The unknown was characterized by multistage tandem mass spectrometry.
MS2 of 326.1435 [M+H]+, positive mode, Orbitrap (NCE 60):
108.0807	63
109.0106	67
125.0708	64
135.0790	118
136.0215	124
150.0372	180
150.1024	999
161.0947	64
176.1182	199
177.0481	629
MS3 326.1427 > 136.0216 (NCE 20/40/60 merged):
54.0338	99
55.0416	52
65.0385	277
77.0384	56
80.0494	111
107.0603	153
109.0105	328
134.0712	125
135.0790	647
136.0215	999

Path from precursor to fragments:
C17H20N5S+ -(C10H14N4)-> C7H6NS+
Question: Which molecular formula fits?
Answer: C17H19N5S
Question: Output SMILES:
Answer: CCc1cnc(N2CCN(c3nc4ccccc4s3)CC2)nc1
Question: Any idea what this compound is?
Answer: 2-[4-(5-ethylpyrimidin-2-yl)piperazin-1-yl]-1,3-benzothiazole
